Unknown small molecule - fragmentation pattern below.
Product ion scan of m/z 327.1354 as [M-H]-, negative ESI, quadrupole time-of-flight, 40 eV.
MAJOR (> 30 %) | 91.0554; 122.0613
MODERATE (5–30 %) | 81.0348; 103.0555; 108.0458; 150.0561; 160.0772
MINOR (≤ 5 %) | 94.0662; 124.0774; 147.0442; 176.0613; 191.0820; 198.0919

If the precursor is [M-H]-, then M = 327.1354 + 1.0073 = 328.1427 Da.
For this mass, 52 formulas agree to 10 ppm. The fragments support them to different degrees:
C11H20N8O2S -1.0 ppm, 100%
C18H20N2O4 +1.1 ppm, 100%
C12H21N6O3P +4.3 ppm, 100%
C11H17FN8O3 +5.8 ppm, 100%
Tie-break: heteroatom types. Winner C18H20N2O4 (+1.1 ppm, RDBE 10); runner-up C11H20N8O2S needs more element kinds.
Observed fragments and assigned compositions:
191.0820 C10H11N2O2-, loss of C8H8O2
160.0772 C10H10NO-, loss of C8H9NO3
150.0561 C8H8NO2-, loss of C10H11NO2
124.0774 C7H10NO-, loss of C11H9NO3
122.0613 C7H8NO-, loss of C11H11NO3
108.0458 C6H6NO-, loss of C12H13NO3
103.0555 C8H7-, loss of C10H12N2O4
94.0662 C6H8N-, loss of C12H11NO4
91.0554 C7H7-, loss of C11H12N2O4
Fragment-to-structure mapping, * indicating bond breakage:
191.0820 *C(*)N(C)C(=O)c1oc(C2CC2)nc1C
150.0561 *C(=O)c1oc(C2CC2)nc1C
124.0774 *c1oc(C2CC2)nc1C
122.0613 *c1oc(C2CC2)nc1C
Our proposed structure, Cc1nc(C2CC2)oc1C(=O)N(C)C(Cc1ccccc1)C(=O)O, matches the formula C18H20N2O4.
